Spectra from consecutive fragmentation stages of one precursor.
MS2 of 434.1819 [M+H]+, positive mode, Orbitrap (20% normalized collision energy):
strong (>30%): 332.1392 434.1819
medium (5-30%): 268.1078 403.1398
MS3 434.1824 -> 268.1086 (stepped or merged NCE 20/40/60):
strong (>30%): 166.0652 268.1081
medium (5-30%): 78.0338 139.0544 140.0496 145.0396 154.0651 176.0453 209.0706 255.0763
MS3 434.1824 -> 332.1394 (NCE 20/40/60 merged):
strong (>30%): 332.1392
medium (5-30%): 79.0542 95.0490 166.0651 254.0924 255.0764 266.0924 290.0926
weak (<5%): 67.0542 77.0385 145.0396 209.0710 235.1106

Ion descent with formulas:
C23H24N5O4+ -(C8H10N2O2)-> C15H14N3O2+
C23H24N5O4+ -(C3H6N2O2)-> C20H18N3O2+
- Which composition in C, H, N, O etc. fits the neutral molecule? C23H23N5O4
- Elucidated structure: Cc1ccc(-c2cc(C(=O)NCC3CCCC34NC(=O)NC4=O)c3c(C)noc3n2)cc1
